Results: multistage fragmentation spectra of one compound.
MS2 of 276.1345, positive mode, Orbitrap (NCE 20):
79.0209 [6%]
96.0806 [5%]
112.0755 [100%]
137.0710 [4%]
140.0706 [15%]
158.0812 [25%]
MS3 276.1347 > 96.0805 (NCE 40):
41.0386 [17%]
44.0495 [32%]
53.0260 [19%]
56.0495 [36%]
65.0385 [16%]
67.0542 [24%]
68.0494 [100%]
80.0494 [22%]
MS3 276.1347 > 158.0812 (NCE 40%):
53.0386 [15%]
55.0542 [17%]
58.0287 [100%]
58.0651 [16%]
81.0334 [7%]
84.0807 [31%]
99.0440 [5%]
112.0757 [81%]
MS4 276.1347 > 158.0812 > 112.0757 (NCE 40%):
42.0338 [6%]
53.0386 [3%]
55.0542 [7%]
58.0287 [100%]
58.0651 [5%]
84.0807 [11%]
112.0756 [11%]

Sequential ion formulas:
C14H18N3O3+ -(C8H8N2O3)-> C6H10N+
Adduct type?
[M+H]+
Give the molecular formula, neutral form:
C14H17N3O3
Structural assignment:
CNC(=O)C1(c2nc(-c3cc(C)oc3C)no2)CCC1
